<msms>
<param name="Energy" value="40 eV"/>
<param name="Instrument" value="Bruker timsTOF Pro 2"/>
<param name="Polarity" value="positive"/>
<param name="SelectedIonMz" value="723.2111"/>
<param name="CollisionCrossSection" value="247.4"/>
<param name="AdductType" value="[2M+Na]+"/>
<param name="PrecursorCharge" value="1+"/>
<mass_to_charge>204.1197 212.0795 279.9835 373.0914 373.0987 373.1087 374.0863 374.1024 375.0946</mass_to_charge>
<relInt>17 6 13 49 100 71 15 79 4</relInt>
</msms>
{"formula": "C17H19FN2O3S"}
